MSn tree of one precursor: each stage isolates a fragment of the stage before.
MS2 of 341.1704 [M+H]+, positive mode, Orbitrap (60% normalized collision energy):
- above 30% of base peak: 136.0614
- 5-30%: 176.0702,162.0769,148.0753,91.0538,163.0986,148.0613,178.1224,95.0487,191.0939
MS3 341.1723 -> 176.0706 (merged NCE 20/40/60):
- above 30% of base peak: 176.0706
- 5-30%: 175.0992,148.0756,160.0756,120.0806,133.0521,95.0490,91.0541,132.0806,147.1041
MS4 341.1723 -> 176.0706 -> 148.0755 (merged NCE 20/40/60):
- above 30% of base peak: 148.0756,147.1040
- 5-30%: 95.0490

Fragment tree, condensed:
C17H21N6O2+ -(C7H11N5)-> C10H10NO2+ -(CO)-> C9H10NO+
1. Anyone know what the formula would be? C17H20N6O2
2. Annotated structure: N(C(=O)C(C)n1cnc2c(N)ncnc21)c1ccc(C)c(OC)c1C
